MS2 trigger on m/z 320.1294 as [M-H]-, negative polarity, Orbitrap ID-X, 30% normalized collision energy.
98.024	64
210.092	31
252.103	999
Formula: C20H19NO3
Precursor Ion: C20H18NO3-
Smiles: CC(O)(CNC(=O)c1ccc(-c2ccccc2)cc1)c1ccco1
